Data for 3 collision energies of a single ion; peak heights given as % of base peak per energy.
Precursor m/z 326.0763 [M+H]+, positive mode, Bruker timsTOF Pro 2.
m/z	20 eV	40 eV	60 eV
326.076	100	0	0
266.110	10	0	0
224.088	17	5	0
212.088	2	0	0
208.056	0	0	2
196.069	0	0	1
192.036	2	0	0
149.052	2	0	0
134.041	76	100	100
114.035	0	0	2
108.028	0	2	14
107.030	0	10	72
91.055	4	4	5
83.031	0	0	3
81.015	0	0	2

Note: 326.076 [C17H13FN3OS+] is the top peak at low CE, replaced by 134.041 [C8H5FN+] once the energy is high.
{"formula": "C17H12FN3OS", "smiles": "N#Cc1ccc(F)c(CSc2nnc(Cc3ccccc3)o2)c1", "name": "3-{[(5-benzyl-1,3,4-oxadiazol-2-yl)sulfanyl]methyl}-4-fluorobenzonitrile"}
